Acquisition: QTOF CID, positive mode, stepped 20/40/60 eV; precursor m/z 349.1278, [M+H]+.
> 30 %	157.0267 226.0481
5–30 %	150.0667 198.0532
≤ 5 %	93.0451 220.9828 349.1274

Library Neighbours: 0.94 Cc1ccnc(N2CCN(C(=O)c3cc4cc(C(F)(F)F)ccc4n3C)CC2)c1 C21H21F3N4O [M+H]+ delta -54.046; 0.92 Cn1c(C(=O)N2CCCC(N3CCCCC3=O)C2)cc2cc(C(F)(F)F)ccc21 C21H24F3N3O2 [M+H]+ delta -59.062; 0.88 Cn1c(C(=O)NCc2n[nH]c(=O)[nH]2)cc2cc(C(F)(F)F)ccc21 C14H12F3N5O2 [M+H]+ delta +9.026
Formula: C17H15F3N4O
Fragments: 226.0481 C11H7F3NO+; 198.0532 C10H7F3N+; 150.0667 C7H8N3O+
Smiles: n1ccncc1CN(C)C(=O)c1cc2cc(C(F)(F)F)ccc2n1C
Name: N,1-dimethyl-N-[(pyrazin-2-yl)methyl]-5-(trifluoromethyl)-1H-indole-2-carboxamide
